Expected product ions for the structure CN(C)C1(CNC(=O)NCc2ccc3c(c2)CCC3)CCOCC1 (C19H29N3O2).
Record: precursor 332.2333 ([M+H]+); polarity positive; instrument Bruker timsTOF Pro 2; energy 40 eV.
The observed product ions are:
ms2:
  257.164: 3  # C16H21N2O+
  131.086: 100  # C10H11+
  116.062: 3  # C9H8+
  114.092: 16  # C6H12NO+
  97.065: 34  # C6H9O+
  96.081: 12  # C6H10N+
  91.055: 3  # C7H7+
  84.081: 5  # C5H10N+
Collision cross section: 179.2
